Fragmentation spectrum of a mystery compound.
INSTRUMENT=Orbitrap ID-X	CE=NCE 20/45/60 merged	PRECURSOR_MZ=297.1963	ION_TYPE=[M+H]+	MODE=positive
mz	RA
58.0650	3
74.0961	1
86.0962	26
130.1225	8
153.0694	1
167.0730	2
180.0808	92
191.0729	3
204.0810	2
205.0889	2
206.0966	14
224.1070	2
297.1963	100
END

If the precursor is [M+H]+, then M = 297.1963 - 1.0073 = 296.1890 Da.
5 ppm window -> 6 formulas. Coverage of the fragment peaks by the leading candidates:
C19H24N2O +0.5 ppm, 86%
C9H22F2N8O +1.9 ppm, 85%
C11H28N4O3S +2.7 ppm, 27%
C16H25FN2O2 -3.3 ppm, 25%
Looks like C19H24N2O is the answer: fragments fit, +0.5 ppm, RDBE 9.
Interpretation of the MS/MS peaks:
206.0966 C15H12N+, loss of C4H13NO
180.0808 C13H10N+, loss of C6H15NO
130.1225 C7H16NO+, loss of C12H9N
86.0962 C5H12N+, loss of C14H13NO
58.0650 C3H8N+, loss of C16H17NO
Candidate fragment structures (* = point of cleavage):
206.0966 *CC(*)Cn1c2ccccc2c2ccccc21
180.0808 *Cn1c2ccccc2c2ccccc21
130.1225 *CC(O)CN(CC)CC
86.0962 *CN(CC)CC
This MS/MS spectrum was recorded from CCN(CC)CC(O)Cn1c2ccccc2c2ccccc21, which has the formula C19H24N2O.
